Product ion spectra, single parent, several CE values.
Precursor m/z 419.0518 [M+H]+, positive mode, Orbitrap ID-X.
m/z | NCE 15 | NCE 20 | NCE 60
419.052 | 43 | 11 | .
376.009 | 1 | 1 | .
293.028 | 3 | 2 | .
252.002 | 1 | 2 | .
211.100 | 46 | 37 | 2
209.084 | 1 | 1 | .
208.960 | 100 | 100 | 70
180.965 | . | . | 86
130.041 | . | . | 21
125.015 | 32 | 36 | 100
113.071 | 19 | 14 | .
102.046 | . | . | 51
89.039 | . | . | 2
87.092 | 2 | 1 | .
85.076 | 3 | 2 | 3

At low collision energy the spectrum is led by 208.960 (C9H6BrO+); at high energy, 125.015 (C7H6Cl+) takes over.
Fragments	211.100 C11H16ClN2+, 208.960 C9H6BrO+, 180.965 C8H6Br+, 125.015 C7H6Cl+, 113.071 C5H9N2O+, 102.046 C8H6+
Formula	C20H20BrClN2O
Smiles	O=C(C=Cc1ccc(Br)cc1)N1CCN(Cc2ccc(Cl)cc2)CC1
